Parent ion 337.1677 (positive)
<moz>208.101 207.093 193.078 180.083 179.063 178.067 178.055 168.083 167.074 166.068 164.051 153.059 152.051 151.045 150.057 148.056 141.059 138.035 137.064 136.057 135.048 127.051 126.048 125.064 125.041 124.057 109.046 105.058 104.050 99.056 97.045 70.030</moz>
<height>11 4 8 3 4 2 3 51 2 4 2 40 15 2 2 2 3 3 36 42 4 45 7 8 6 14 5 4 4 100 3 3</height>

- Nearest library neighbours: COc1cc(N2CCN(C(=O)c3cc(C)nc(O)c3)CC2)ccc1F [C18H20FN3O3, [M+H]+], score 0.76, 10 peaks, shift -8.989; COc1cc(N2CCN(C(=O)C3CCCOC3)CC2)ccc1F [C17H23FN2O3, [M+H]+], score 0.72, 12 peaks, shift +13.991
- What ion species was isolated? [M+H]+
- Formulas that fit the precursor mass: C16H21FN4O3 (+1.9 ppm), C11H25ClN8S (-2.1 ppm), C15H26ClFN2O3 (-3.5 ppm), C14H21ClN8 (+7.9 ppm), C13H25FN4O3S (-8.1 ppm); 43 CHNOPSFCl formulas within 10 ppm
- What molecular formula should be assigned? C16H21FN4O3
- Top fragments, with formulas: 208.101 C11H13FN2O+; 168.083 C9H11FNO+; 152.051 C8H7FNO+; 137.064 C8H8FN+; 136.057 C8H7FN+; 125.064 C7H8FN+; 124.057 C7H7FN+; 99.056 C4H7N2O+
- Structure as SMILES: COc1cc(N2CCN(CCN3C(=O)CNC3=O)CC2)ccc1F
- Name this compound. 3-{2-[4-(4-fluoro-3-methoxyphenyl)piperazin-1-yl]ethyl}imidazolidine-2,4-dione
- Which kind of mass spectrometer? Bruker timsTOF Pro 2
- Which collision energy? 60 eV
- Collision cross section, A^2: 183.4
